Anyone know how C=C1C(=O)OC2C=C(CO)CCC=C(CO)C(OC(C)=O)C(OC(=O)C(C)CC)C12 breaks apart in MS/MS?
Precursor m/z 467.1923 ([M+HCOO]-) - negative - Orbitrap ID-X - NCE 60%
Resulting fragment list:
strong (>30%): 44.9979 [CHO2-] 101.0606 [C5H9O2-]
medium (5-30%): 59.0135 [C2H3O2-] 181.0657 89.0242 183.0812 211.0759 215.0708
weak (<5%): 227.0705 229.0867 [C14H13O3-]
